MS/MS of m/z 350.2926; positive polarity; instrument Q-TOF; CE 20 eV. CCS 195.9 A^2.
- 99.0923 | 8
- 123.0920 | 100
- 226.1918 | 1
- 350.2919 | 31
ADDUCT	[M+H]+
NEUTRAL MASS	349.2842
CANDIDATE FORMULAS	C18H40ClN3O (-1.9 ppm), C19H35N5O (+3.3 ppm), C18H39NO5 (+7.2 ppm); 6 CHNOPSFCl formulas within 10 ppm
FORMULA	C19H35N5O
SMILES	CCc1nn(C)cc1CN1CCN(CC2CN(C(C)C)CCO2)CC1
